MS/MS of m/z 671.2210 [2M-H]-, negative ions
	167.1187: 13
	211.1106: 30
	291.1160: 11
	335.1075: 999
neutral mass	336.1144
formula	C16H20N2O4S
precursor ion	C32H39N4O8S2-
smiles	C1(=O)CC(C(=O)O)CN1C1CCN(C(=O)Cc2ccsc2)CC1
instrument	Bruker timsTOF Pro 2
collision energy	40 eV
ccs	247.4
